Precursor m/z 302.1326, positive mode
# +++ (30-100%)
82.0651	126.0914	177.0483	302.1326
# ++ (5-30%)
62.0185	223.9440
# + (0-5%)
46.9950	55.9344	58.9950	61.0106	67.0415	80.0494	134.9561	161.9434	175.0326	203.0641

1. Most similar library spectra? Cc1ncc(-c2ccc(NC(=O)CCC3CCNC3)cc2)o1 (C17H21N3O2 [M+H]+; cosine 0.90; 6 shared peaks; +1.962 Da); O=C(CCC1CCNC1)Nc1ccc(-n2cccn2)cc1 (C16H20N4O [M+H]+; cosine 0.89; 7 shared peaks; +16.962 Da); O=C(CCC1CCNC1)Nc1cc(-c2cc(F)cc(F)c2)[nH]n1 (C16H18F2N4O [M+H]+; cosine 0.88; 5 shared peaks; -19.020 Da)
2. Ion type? [M+H]+
3. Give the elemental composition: C16H19N3OS
4. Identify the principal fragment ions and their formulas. 177.0483 C9H9N2S+, 126.0914 C7H12NO+, 82.0651 C5H8N+
5. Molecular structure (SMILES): O=C(CCC1CCNC1)Nc1ccc(-c2nccs2)cc1
6. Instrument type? Orbitrap ID-X
7. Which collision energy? merged NCE 20/30/60
